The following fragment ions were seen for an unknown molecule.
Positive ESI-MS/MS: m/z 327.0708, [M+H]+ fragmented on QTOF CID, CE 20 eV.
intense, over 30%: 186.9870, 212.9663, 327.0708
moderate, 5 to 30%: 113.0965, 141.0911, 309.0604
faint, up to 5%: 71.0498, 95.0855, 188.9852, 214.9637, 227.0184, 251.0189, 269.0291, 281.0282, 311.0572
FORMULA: C14H19BrN2O2
SMILES: O1CCCC(C(=O)Nc2ncc(Br)cc2C)C1CC
NAME: N-(5-bromo-3-methylpyridin-2-yl)-2-ethyloxane-3-carboxamide
